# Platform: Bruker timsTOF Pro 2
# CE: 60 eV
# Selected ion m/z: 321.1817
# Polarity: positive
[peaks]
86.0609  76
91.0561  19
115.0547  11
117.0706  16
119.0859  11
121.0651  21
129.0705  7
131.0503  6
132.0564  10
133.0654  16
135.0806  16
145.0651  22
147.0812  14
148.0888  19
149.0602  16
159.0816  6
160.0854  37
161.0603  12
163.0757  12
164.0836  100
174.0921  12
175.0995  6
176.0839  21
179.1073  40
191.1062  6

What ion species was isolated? [M+H]+. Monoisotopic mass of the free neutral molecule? 320.1736. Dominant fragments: 179.1073 C11H15O2+; 176.0839 C11H12O2+; 164.0836 C10H12O2+; 145.0651 C10H9O+; 86.0609 C4H8NO+. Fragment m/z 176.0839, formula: C11H12O2+. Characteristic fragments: 121.0651 = methoxybenzyl, 91.0561 = benzyl/tropylium. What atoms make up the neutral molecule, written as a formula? C17H24N2O4. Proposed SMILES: COc1cc2c(cc1OC)CCN(C(=O)C1CNCCO1)CC2.
